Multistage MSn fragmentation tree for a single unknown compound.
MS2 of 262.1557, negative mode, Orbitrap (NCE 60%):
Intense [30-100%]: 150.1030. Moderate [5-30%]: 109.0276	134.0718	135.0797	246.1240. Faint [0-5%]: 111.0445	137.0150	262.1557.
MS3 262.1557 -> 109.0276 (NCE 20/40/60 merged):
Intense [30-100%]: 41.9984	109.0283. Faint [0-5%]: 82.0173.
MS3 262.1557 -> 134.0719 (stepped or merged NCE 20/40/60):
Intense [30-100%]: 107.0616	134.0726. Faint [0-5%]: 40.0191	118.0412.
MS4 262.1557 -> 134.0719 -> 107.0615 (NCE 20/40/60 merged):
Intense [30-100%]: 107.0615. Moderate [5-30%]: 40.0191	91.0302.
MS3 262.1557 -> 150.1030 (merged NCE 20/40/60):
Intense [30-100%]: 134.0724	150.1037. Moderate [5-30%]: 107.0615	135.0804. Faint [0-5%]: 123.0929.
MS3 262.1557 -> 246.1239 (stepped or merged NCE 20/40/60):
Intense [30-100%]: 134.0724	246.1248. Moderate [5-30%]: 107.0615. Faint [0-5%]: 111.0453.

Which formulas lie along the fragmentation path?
C14H20N3O2- -(C7H12O2)-> C7H8N3- -(CHN)-> C6H7N2-
C14H20N3O2- -(C6H8O2)-> C8H12N3-
C14H20N3O2- -(CH4)-> C13H16N3O2-
1. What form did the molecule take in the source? [M-H]-
2. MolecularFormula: C14H21N3O2
3. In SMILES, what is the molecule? CC(C)(C)c1ncc(NC(=O)C2CCOCC2)cn1
